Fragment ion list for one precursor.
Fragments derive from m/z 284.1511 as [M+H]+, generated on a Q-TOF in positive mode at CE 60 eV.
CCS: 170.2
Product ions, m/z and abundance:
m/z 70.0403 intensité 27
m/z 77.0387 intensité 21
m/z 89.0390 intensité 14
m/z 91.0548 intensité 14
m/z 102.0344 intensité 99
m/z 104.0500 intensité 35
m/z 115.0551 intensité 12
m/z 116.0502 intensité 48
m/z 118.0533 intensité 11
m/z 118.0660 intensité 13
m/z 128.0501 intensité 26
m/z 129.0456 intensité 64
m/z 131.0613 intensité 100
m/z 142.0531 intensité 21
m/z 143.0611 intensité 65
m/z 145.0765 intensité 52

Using [M+H]+, the arithmetic 284.1511 - 1.0073 gives 283.1438 Da for M.
Candidate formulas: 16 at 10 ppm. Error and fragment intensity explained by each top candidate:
C7H19ClFN9 +0.8 ppm, 42%
C15H17N5O +1.8 ppm, 100%
C12H18FN5O2 -2.2 ppm, 75%
C13H22N3O2P -4.0 ppm, 75%
Since C15H17N5O explains more fragment intensity than any rival, it was chosen (+1.8 ppm, RDBE 10).
Product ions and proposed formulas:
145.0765 C9H9N2+, loss of C6H9N3O
143.0611 C9H7N2+, loss of C6H11N3O
131.0613 C8H7N2+, loss of C7H11N3O
129.0456 C8H5N2+, loss of C7H13N3O
102.0344 C7H4N+, loss of C8H14N4O
For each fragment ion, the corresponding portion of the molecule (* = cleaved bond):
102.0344 *c1ccc(C#N)cc1
ID: CCn1cnnc1C1CN(c2ccc(C#N)cc2)CCO1  FORMULA: C15H17N5O
